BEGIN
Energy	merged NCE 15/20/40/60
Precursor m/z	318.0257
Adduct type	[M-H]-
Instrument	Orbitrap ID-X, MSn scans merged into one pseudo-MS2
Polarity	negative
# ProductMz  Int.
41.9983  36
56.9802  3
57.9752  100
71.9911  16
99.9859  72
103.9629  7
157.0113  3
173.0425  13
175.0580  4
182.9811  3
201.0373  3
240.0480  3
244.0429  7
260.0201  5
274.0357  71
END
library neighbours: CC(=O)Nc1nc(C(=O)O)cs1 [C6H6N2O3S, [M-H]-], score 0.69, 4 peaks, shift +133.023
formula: C15H13NO3S2
diagnostic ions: 41.9983 = cyanate
rdbe: 10
class: Amino acids, peptides, and analogues
groups: carboxylic acid; lactam; thioether; benzene ring
name: Epalrestate
smiles: CC(=Cc1ccccc1)C=C1SC(=S)N(CC(=O)O)C1=O
